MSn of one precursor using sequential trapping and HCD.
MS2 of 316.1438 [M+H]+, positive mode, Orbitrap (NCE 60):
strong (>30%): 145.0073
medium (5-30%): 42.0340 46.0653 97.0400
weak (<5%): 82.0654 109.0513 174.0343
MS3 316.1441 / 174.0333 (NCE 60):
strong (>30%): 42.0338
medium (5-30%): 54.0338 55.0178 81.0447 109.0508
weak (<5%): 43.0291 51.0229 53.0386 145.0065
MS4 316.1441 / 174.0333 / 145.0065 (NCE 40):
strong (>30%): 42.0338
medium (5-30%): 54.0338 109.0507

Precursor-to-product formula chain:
C12H22N5O3S+, minus C7H14N2O gives C5H8N3O2S+, minus CH3N gives C4H5N2O2S+
Give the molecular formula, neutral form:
C12H21N5O3S
Structural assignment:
CCNC(=O)NC1CCN(S(=O)(=O)c2cnn(C)c2)CC1
